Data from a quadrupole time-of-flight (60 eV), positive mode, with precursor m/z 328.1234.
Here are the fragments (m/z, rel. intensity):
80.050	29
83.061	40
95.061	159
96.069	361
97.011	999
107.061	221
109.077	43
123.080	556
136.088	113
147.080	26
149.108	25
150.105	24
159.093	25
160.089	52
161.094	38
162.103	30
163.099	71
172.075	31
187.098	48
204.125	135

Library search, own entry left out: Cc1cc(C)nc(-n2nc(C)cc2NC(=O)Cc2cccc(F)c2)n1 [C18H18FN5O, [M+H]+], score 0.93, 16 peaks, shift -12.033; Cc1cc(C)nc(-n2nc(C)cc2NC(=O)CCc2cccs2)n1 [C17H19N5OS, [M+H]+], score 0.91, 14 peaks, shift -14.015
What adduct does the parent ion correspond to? [M+H]+
What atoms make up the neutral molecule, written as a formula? C16H17N5OS
Fragmentation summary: 204.125 C10H14N5+, 187.098 C10H11N4+, 109.077 C6H9N2+, 107.061 C6H7N2+, 97.011 C5H5S+, 95.061 C5H7N2+, 83.061 C4H7N2+
Molecular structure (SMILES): Cc1cc(C)nc(-n2nc(C)cc2NC(=O)Cc2cccs2)n1
